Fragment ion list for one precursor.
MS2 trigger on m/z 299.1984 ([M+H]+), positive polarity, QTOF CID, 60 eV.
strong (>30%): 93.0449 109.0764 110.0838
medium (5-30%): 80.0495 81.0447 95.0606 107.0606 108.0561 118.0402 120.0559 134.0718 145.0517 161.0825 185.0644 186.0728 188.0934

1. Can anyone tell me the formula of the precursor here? C16H23N6+
2. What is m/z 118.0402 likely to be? C6H4N3+
3. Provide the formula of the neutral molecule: C16H22N6
4. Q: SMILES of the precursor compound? c1cnn(-c2cncc(N3CCN(C4CCCC4)CC3)n2)c1
